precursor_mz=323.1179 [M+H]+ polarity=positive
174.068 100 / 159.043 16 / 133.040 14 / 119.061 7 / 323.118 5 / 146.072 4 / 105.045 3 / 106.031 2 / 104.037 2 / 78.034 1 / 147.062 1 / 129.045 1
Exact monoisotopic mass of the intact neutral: 322.1100. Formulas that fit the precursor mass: C16H19ClF4 (-1.6 ppm), C14H18N4O3S (+2.1 ppm), C12H20F5O2P (-4.6 ppm), C7H18F3N6O3P (-7.4 ppm); 61 CHNOPSFCl formulas within 10 ppm. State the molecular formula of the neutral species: C14H18N4O3S. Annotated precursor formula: C14H19N4O3S+. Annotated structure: CC1CN(C(=O)c2c[nH]cc2-c2cnn(C)c2)CCS1(=O)=O. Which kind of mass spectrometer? Bruker timsTOF Pro 2. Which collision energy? 20/40/60 eV combined. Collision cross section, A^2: 172.0.
